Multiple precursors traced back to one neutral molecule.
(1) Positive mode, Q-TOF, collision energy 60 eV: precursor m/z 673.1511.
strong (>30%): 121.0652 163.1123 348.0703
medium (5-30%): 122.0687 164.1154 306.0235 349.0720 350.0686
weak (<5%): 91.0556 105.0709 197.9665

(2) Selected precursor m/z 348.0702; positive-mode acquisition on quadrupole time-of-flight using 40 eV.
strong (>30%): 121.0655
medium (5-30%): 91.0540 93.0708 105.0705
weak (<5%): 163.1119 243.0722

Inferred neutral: 325.0809 from 673.1511 as [2M+Na]+, 325.0810 from 348.0702 as [M+Na]+
Give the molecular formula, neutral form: C15H19NO3S2. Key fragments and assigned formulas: from the [M+Na]+ precursor, 163.1119 C11H15O+, 121.0655 C8H9O+, 105.0705 C8H9+, 93.0708 C7H9+, 91.0540 C7H7+. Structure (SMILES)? Cc1ccc(CNS(=O)(=O)c2ccsc2)c(OC(C)C)c1. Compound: N-{[4-methyl-2-(propan-2-yloxy)phenyl]methyl}thiophene-3-sulfonamide.
